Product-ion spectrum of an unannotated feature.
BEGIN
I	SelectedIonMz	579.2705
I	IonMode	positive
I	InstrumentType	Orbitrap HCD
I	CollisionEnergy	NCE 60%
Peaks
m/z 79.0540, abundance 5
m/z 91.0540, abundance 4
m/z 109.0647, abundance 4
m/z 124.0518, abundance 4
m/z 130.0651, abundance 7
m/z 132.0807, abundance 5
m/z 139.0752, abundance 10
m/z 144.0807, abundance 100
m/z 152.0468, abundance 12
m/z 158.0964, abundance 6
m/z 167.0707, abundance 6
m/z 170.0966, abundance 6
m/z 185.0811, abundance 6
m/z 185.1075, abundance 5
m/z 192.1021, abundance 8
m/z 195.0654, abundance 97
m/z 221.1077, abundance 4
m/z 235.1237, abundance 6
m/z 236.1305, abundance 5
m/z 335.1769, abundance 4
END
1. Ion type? [M+H]+
2. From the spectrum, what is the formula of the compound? C32H38N2O8
3. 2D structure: COC(=O)C1C2CC3c4[nH]c5ccccc5c4CCN3CC2CC(OC(=O)c2cc(OC)c(OC)c(OC)c2)C1OC
4. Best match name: Deserpidine
